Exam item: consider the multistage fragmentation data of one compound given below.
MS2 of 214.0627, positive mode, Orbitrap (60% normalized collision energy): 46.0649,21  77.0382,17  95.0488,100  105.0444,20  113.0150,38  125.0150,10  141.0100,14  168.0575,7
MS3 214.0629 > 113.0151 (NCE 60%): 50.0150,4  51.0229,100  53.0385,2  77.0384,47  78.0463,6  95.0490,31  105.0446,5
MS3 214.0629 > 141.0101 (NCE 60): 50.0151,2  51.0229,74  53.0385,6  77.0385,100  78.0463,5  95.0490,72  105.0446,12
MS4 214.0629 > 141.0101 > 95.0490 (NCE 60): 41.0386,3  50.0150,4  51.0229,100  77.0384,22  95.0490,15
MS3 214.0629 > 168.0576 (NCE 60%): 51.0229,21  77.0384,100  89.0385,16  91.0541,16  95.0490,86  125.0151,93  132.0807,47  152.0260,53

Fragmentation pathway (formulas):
C10H13ClNO2+ -(C4H7NO2)-> C6H6Cl+
C10H13ClNO2+ -(C3H7NO)-> C7H6ClO+
C10H13ClNO2+ -(CH2O2)-> C9H11ClN+
ADDUCT: [M+H]+
FORMULA: C10H12ClNO2
SMILES: C(=O)(O)C(c1ccccc1Cl)N(C)C
